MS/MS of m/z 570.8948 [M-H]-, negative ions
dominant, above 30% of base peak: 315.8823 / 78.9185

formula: C16H8Br2F6N6O
class: Azoles / Tetrazoles
smiles: O=C(Nc1cc(C(F)(F)F)cc(C(F)(F)F)c1)Nc1c(Br)cc(Br)cc1-c1nn[nH]n1
instrument: Orbitrap ID-X, MSn scans merged into one pseudo-MS2
collision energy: stepped or merged NCE 15/20/40/60
